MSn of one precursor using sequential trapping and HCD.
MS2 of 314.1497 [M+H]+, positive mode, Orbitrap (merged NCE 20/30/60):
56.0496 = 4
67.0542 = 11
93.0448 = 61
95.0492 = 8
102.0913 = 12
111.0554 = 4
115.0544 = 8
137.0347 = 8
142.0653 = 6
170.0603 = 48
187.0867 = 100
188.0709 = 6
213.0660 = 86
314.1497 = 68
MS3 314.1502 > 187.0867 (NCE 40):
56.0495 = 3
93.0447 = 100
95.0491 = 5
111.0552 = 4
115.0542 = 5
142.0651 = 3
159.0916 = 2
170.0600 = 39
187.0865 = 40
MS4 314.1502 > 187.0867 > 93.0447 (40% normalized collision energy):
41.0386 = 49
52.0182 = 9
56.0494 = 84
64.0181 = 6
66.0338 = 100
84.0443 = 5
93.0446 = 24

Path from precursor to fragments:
C17H20N3O3+ -(C6H9NO2)-> C11H11N2O+ -(C6H6O)-> C5H5N2+
Q: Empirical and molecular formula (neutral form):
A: C17H19N3O3
Q: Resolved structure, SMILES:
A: N(C(=O)NCC1CC(O)C1)c1cccc(Oc2ccccc2)n1
